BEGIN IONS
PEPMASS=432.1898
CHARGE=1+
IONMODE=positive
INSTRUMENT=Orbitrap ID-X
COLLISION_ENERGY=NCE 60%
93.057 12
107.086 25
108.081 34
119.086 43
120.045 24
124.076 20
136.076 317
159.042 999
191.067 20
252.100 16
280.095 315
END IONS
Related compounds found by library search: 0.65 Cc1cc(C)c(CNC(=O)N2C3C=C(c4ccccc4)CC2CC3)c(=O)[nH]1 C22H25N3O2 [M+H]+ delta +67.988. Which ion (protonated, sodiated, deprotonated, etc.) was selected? [M+H]+. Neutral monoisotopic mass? 431.1821. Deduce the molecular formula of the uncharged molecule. C23H24F3N3O2. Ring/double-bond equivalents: 12. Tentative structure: Cc1cc(C)c(CNC(=O)c2c(C)cn(Cc3ccc(C(F)(F)F)cc3)c2C)c(=O)[nH]1. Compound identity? DM-01.
